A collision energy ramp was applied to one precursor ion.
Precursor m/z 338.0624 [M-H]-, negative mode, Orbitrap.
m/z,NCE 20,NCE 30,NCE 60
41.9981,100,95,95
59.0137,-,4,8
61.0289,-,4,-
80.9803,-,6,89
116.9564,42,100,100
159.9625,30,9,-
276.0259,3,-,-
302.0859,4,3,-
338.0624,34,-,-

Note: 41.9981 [CNO-] is the top peak at low CE, replaced by 116.9564 [C4H2ClS-] once the energy is high.
Exercise: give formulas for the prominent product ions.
159.9625 C5H3ClNOS-, 116.9564 C4H2ClS-, 80.9803 C4HS-, 41.9981 CNO-
Q: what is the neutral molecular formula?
C16H18ClNO3S
What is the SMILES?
Cc1ccc(C(CNC(=O)c2ccc(Cl)s2)OCCO)cc1
